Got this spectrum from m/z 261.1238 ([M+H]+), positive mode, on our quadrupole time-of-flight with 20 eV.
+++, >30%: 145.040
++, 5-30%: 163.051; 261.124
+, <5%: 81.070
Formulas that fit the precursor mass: C14H16N2O3 (+1.7 ppm), C10H20F3O2P (+4.7 ppm), C7H13FN8O2 (+7.6 ppm), C12H13FN6 (-7.9 ppm); 18 CHNOPSFCl formulas within 10 ppm. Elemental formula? C14H16N2O3. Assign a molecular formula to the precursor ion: C14H17N2O3+. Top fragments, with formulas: 163.051 C8H7N2O2+, 145.040 C8H5N2O+, 81.070 C6H9+. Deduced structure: O=C(OCC1CCCOC1)c1cccc2[nH]ncc12.
